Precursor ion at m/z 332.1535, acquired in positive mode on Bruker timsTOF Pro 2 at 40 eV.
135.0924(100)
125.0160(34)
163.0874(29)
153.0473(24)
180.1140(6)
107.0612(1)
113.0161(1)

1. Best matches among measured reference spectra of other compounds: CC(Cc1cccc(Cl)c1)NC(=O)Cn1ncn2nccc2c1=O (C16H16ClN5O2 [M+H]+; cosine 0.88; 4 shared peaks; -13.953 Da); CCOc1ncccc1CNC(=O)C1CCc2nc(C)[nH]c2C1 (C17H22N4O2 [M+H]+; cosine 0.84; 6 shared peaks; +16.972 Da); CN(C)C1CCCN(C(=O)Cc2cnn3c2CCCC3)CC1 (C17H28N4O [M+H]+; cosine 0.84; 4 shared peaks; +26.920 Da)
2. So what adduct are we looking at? [M+H]+
3. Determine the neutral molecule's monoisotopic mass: 331.1451
4. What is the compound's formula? C18H22ClN3O
5. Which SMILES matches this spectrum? CC(C)(NC(=O)Cc1n[nH]c2c1CCCC2)c1cccc(Cl)c1
